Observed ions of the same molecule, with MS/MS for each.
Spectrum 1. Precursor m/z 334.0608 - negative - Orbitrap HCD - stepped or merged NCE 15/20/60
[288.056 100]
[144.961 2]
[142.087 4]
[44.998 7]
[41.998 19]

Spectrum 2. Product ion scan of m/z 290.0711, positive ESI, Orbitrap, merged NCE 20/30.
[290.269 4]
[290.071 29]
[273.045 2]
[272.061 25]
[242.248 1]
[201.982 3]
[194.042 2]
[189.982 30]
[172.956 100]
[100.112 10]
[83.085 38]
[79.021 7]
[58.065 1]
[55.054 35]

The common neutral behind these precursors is 289.0626 from 334.0608 as [M+HCOO]-, 289.0638 from 290.0711 as [M+H]+.
FORMULA: C13H17Cl2NO2
FRAGMENTS: from the [M+HCOO]- precursor, 288.056 C13H16Cl2NO2-; 142.087 C7H12NO2-; 41.998 CNO-
SMILES: CC(C)CC(CO)NC(=O)c1cc(Cl)cc(Cl)c1
